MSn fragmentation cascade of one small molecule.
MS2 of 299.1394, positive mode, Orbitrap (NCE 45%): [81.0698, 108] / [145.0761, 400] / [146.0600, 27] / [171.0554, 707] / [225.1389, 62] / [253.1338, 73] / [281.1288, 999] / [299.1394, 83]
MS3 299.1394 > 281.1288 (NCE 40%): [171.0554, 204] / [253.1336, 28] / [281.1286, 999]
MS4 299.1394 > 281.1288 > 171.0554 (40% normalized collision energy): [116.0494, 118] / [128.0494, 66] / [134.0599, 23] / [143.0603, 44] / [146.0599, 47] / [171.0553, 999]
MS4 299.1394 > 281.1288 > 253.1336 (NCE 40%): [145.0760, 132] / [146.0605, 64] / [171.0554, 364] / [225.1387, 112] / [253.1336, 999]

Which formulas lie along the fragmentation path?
C17H19N2O3+ -(H2O)-> C17H17N2O2+ -(C7H10O)-> C10H7N2O+
C17H19N2O3+ -(H2O)-> C17H17N2O2+ -(CO)-> C16H17N2O+
ADDUCT: [M+H]+
FORMULA: C17H18N2O3
SMILES: C1CCC(C(=O)Nc2cnc3ccccc3c2)C(C(=O)O)C1
